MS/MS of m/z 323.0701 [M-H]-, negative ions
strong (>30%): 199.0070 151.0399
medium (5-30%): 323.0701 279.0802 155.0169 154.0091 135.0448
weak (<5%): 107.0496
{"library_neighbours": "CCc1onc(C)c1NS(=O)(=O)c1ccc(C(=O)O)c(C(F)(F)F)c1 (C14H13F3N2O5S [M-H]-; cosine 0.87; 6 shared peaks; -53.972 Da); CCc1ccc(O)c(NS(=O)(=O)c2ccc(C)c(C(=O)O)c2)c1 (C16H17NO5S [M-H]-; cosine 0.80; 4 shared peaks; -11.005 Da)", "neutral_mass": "324.0780", "formula": "C14H16N2O5S", "smiles": "CCc1noc(C)c1NS(=O)(=O)c1ccc(C(=O)O)c(C)c1", "name": "4-[(3-ethyl-5-methyl-1,2-oxazol-4-yl)sulfamoyl]-2-methylbenzoic acid", "instrument": "Bruker timsTOF Pro 2", "collision_energy": "20 eV", "ccs": "182.0"}
